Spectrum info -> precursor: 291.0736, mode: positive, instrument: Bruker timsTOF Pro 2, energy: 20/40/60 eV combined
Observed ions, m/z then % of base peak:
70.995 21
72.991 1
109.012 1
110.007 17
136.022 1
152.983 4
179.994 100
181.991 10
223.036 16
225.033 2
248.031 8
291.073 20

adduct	[M+H]+
fragments	223.036 C10H11N2S2+, 179.994 C8H6NS2+, 110.007 C5H4NS+
formula	C13H14N4S2
rdbe	9
smiles	c1csc(-c2nc(CNCCn3cccn3)cs2)c1
